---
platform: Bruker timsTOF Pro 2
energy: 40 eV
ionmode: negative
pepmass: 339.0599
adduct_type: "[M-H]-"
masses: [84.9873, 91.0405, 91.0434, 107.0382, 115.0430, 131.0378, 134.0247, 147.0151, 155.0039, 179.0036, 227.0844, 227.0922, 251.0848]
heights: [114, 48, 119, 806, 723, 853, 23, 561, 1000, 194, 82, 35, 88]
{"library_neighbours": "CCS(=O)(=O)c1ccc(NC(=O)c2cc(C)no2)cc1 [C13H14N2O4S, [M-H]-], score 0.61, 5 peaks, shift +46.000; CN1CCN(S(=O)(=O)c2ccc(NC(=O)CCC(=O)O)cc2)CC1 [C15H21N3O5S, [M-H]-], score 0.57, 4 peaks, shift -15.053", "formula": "C13H16N4O3S2", "precursor_ion": "C13H15N4O3S2-", "fragments": "227.0844 C10H15N2O2S-, 91.0434 C6H5N-, 84.9873 C2HN2S-", "smiles": "CCN(CC)S(=O)(=O)c1ccc(NC(=O)c2cnns2)cc1"}
